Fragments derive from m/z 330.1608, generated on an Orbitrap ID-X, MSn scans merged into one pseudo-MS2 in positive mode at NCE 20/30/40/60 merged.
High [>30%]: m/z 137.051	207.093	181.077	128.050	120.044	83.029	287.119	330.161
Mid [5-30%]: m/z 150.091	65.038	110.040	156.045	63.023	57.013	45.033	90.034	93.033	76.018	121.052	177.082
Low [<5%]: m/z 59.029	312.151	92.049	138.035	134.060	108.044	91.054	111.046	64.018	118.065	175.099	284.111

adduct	[M+H]+
neutral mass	329.1540
formula	C18H20FN3O2
smiles	COc1ccccc1N1CCN(C(=O)c2ccc(F)c(C)n2)CC1
